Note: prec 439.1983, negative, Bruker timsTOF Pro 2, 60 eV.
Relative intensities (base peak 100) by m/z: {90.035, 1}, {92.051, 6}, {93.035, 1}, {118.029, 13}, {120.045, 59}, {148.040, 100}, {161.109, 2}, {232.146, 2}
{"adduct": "[M+HCOO]-", "formula": "C22H26N4O3", "smiles": "C1CCN(c2cc(CNC(=O)CCN3C(=O)COc4ccccc43)ccn2)CC1"}
